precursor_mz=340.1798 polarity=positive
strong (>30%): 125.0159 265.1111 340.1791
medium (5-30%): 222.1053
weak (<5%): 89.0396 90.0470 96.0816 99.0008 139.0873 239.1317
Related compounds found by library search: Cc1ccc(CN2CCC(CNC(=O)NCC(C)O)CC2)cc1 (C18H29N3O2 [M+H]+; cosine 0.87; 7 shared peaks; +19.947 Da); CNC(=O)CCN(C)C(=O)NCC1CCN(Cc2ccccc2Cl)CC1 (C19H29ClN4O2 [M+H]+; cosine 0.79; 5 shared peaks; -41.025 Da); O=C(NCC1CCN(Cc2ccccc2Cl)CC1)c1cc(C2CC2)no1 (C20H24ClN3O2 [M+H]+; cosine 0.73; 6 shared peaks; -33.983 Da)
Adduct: [M+H]+
Possible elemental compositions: C17H26ClN3O2 (+3.4 ppm), C14H30ClN3O2S (-6.5 ppm), C11H25N5O7 (-8.5 ppm), C18H21N5O2 (+8.8 ppm), C14H26FNO7 (+9.4 ppm); 32 CHNOPSFCl formulas within 10 ppm
Formula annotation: C17H26ClN3O2
Note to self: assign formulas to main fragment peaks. 265.1111 C14H18ClN2O+; 222.1053 C13H17ClN+; 125.0159 C7H6Cl+; 89.0396 C7H5+
Compound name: 1-({1-[(2-chlorophenyl)methyl]piperidin-4-yl}methyl)-3-(1-hydroxypropan-2-yl)urea
Give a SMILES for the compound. CC(CO)NC(=O)NCC1CCN(Cc2ccccc2Cl)CC1
Instrument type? Bruker timsTOF Pro 2
Which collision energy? stepped 20/40/60 eV
CCS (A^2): 179.4
